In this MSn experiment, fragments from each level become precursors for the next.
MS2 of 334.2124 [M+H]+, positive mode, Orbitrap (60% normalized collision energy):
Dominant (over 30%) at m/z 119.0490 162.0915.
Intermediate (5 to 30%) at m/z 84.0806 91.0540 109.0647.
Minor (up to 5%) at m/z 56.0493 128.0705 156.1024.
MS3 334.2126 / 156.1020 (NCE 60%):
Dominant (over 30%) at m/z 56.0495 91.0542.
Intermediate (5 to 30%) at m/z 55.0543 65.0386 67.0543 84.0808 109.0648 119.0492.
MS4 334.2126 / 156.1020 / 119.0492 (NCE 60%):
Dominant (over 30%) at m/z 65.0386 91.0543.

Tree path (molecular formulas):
C18H28N3O3+, minus C10H14N2O gives C8H14NO2+, minus H7NO gives C8H7O+
Empirical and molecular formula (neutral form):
C18H27N3O3
Structure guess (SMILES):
C1(NCCNC(=O)c2ccccc2C)CCN(C(=O)OCC)CC1
